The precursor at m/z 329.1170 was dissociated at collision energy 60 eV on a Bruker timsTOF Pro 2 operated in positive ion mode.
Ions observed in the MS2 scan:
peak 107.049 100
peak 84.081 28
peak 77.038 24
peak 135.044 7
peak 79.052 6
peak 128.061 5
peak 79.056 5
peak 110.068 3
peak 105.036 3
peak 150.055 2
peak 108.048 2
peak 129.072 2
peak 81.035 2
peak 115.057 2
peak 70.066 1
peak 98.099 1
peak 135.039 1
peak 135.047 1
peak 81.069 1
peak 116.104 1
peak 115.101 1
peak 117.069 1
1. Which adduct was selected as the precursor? [M+H]+
2. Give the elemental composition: C14H20N2O5S
3. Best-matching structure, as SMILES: CC1(C)CN(S(=O)(=O)NCc2ccc(C(=O)O)cc2)CCO1
